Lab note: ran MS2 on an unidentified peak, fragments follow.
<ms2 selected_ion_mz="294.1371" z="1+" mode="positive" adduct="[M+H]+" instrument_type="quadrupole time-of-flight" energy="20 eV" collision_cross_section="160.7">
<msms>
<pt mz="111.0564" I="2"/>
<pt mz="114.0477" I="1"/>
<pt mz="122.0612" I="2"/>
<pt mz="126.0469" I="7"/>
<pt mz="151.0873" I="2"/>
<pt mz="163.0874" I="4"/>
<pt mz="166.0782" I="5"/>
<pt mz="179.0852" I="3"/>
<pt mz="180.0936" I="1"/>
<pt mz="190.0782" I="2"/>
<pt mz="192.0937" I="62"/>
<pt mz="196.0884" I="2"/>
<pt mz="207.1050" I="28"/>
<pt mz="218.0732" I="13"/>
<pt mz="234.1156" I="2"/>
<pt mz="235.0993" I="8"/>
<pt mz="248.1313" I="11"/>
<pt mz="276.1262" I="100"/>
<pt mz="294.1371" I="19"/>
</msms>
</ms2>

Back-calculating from [M+H]+, 294.1371 - 1.0073 yields a neutral mass of 293.1298 Da.
Formula: C13H16FN5O2, +3.5 ppm, RDBE 8 (one of 24 candidates at 10 ppm).
Explaining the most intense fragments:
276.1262 C13H15FN5O+, loss of water (H2O)
248.1313 C12H15FN5+, loss of CH2O2
192.0937 C10H11FN3+, loss of C3H6N2O2
166.0782 C8H9FN3+, loss of C5H8N2O2
126.0469 C5H5FN3+, loss of C8H12N2O2
Output: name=1-(5-fluoropyrimidin-2-yl)-3-[(3-methyl-1,2,4-oxadiazol-5-yl)methyl]piperidin-3-ol; formula=C13H16FN5O2; smiles=Cc1noc(CC2(O)CCCN(c3ncc(F)cn3)C2)n1
